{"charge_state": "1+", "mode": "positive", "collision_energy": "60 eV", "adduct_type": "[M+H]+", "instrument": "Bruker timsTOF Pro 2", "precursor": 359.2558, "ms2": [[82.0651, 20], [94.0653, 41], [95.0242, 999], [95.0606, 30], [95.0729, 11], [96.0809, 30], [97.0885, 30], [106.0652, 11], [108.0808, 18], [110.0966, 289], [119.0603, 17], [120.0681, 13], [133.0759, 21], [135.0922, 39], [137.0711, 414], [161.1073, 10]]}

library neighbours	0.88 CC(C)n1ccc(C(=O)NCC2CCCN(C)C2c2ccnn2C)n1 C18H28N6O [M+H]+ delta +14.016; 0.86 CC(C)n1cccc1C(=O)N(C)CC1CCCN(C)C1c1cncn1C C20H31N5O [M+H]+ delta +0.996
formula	C19H30N6O
precursor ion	C19H31N6O+
fragments	137.0711 C7H9N2O+; 110.0966 C7H12N+; 95.0242 C4H3N2O+
smiles	CC(C)n1ccc(C(=O)N(C)CC2CCCN(C)C2c2ccnn2C)n1
